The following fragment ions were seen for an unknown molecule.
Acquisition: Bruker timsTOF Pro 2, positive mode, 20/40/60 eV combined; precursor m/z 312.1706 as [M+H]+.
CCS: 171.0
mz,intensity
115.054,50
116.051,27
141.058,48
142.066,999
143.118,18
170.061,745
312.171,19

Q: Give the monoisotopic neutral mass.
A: 311.1634
Q: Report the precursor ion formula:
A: C18H22N3O2+
Q: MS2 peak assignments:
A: 170.061 C11H8NO+, 142.066 C10H8N+, 141.058 C10H7N+
Q: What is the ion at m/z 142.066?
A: C10H8N+
Q: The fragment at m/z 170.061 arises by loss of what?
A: C7H14N2O
Q: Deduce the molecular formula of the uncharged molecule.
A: C18H21N3O2
Q: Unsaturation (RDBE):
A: 10
Q: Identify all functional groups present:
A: amide, benzene ring, pyridine, piperidine
Q: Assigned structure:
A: CC1CCC(C(N)=O)CN1C(=O)Cc1cccc2cccnc12
